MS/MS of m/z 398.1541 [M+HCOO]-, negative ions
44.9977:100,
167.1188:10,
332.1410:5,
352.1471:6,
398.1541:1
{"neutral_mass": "353.1551", "formula": "C17H21F2N3O3", "smiles": "O=C(NC1CC1)C1CCCN(C(=O)c2cccnc2OCC(F)F)C1", "instrument": "Orbitrap ID-X, MSn scans merged into one pseudo-MS2", "collision_energy": "stepped or merged NCE 15/20/40/60"}
